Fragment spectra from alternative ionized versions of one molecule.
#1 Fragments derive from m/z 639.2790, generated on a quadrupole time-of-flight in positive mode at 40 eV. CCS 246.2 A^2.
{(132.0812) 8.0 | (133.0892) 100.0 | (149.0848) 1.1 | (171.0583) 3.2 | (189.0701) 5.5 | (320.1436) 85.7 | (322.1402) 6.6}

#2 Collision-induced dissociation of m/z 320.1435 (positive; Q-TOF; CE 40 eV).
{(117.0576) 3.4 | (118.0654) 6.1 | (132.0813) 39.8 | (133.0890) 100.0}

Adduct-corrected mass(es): 319.1359 from 639.2790 as [2M+H]+, 319.1362 from 320.1435 as [M+H]+.
formula	C16H21N3O2S
fragments	from the [2M+H]+ precursor, 171.0583 C7H11N2OS+; 133.0892 C9H11N+; 132.0812 C9H10N+
smiles	Cc1cccc2c1N(S(=O)(=O)c1cn(CC(C)C)cn1)CC2
